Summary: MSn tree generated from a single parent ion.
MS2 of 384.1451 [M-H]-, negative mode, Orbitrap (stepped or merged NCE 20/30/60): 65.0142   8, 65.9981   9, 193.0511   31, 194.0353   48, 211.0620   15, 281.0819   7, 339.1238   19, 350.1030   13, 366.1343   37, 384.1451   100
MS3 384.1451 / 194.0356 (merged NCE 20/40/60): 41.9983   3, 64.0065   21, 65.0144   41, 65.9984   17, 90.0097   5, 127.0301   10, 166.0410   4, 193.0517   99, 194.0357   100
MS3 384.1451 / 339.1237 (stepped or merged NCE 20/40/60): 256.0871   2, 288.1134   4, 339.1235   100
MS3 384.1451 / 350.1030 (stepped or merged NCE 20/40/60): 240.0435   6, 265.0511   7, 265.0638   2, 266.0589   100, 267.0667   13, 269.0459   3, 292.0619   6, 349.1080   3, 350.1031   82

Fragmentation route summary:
C22H18N5O2-, minus C11H14N2O gives C11H4N3O-
C22H18N5O2-, minus CH3NO gives C21H15N4O-
C22H18N5O2-, minus CH6O gives C21H12N5O-
FORMULA: C22H19N5O2
NAME: Acumapimod
SMILES: Cc1ccc(C(=O)NC2CC2)cc1-n1ncc(C(=O)c2cccc(C#N)c2)c1N
